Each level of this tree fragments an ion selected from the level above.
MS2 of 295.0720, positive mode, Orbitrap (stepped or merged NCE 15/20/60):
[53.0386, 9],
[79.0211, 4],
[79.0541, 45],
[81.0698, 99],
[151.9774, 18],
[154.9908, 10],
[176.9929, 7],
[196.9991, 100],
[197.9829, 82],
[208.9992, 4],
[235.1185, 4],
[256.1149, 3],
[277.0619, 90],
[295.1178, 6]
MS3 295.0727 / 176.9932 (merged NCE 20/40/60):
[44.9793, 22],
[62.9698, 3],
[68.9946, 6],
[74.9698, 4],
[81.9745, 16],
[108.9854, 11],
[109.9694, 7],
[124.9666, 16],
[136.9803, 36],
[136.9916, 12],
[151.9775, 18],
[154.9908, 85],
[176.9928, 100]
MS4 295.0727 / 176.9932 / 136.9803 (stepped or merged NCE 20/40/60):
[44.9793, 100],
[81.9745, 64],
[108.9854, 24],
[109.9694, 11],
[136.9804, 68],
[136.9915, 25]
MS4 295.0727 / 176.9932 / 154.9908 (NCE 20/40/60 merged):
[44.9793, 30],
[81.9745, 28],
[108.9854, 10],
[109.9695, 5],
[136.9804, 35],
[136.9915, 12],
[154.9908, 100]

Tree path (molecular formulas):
C11H14F3N2O2S+, minus C6H11FO gives C5H3F2N2OS+, minus F2H2 gives C5HN2OS+
Q: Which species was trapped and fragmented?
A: [M+H]+
Q: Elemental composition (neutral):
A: C11H13F3N2O2S
Q: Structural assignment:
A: FC(F)(F)c1scnc1C(=O)NCC1(O)CCCC1
